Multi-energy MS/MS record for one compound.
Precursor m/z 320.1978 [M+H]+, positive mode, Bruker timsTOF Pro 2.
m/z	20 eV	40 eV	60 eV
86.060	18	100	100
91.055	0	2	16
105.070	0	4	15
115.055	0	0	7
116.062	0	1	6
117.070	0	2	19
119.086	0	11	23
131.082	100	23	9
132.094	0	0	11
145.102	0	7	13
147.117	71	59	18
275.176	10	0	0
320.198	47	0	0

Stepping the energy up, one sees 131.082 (C5H11N2O2+) lose its lead to 86.060 (C4H8NO+).
Write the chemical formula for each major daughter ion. 275.176 C16H23N2O2+, 147.117 C11H15+, 145.102 C11H13+, 132.094 C10H12+, 131.082 C5H11N2O2+, 119.086 C9H11+, 117.070 C9H9+, 105.070 C8H9+. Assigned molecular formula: C17H25N3O3. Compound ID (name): N4-[2-(2,4,6-trimethylphenyl)ethyl]morpholine-2,4-dicarboxamide. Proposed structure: Cc1cc(C)c(CCNC(=O)N2CCOC(C(N)=O)C2)c(C)c1.
